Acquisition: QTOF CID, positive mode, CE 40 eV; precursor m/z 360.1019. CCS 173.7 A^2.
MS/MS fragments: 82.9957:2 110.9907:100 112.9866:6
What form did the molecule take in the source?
[M+H]+
Neutral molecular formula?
C17H17N3O4S
Identify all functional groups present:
amide; methoxy; benzene ring; thiophene
Propose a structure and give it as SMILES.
COc1ccc(CCNC(=O)Cn2nc(-c3cccs3)oc2=O)cc1
